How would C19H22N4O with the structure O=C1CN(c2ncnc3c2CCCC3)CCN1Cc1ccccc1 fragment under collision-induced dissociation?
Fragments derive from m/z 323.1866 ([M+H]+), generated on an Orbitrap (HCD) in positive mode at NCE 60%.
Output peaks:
323.1866 ... 100 [C19H23N4O+]
232.1319 ... 4 [C12H16N4O+]
190.1340 ... 7 [C11H16N3+]
190.0975 ... 8 [C10H12N3O+]
176.1182 ... 72 [C10H14N3+]
174.1026 ... 10 [C10H12N3+]
163.1103 ... 13 [C9H13N3+]
162.1026 ... 52 [C9H12N3+]
161.0948 ... 6 [C9H11N3+]
149.1073 ... 5 [C9H13N2+]
148.0995 ... 5 [C9H12N2+]
148.0868 ... 13 [C8H10N3+]
135.0916 ... 20 [C8H11N2+]
134.0838 ... 28 [C8H10N2+]
134.0714 ... 8 [C7H8N3+]
91.0541 ... 27 [C7H7+]
